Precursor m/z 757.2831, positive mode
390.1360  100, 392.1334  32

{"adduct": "[2M+Na]+", "formula": "C18H23ClFN3O2", "instrument": "Bruker timsTOF Pro 2", "collision_energy": "20 eV", "ccs": "260.4"}
